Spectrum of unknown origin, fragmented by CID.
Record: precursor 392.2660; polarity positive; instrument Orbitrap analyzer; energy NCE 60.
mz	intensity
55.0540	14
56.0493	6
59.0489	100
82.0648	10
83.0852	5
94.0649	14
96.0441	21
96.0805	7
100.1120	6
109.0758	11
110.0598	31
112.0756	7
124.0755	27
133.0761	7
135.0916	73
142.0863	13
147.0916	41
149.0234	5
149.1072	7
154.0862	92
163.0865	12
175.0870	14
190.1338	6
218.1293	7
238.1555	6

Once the [M+H]+ adduct is accounted for, M = 392.2660 - 1.0073 = 391.2587 Da.
Considering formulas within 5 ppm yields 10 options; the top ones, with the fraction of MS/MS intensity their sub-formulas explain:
C20H33N5O3 +1.0 ppm, 100%
C17H34FN5O4 -1.9 ppm, 69%
C15H34ClN9O +3.2 ppm, 49%
C18H38N3O4P -3.2 ppm, 67%
C14H34N9O2P +3.6 ppm, 83%
Fragment-based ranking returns C20H33N5O3; error = +1.0 ppm, RDBE = 7.
Annotated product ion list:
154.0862 C8H12NO2+, loss of C12H22N4O
147.0916 C9H11N2+, loss of C11H23N3O3
135.0916 C8H11N2+, loss of C12H23N3O3
124.0755 C7H10NO+, loss of C13H24N4O2
110.0598 C6H8NO+, loss of C14H26N4O2
96.0441 C5H6NO+, loss of C15H28N4O2
59.0489 C3H7O+, loss of C17H27N5O2
Formula C20H33N5O3 - structure CC1(CC)CN(C(=O)NCC2CC(=O)N(CCOC)C2c2cnn(C)c2C)C1.
